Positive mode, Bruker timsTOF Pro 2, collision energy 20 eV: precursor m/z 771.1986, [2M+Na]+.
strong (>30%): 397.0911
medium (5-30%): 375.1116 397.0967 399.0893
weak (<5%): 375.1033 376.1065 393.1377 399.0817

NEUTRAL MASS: 374.1049
FORMULA: C17H18N4O4S
RDBE: 11
